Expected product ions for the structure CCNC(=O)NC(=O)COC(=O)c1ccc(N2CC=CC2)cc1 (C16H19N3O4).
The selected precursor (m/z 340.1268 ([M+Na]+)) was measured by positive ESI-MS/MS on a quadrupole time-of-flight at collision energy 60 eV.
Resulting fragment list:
79.055 | 0.02 <C6H7+>
91.051 | 0.03
91.055 | 0.07 <C7H7+>
103.043 | 0.13 <C7H5N+>
105.034 | 0.05 <C7H5O+>
115.055 | 0.26 <C9H7+>
116.050 | 0.06 <C8H6N+>
117.059 | 0.03 <C8H7N+>
117.070 | 0.18
118.065 | 0.04 <C8H8N+>
127.055 | 0.13 <C10H7+>
129.056 | 0.02
142.066 | 0.03 <C10H8N+>
143.074 | 0.43 <C10H9N+>
145.063 | 0.03
172.076 | 1.00 <C11H10NO+>
Collision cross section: 189.0
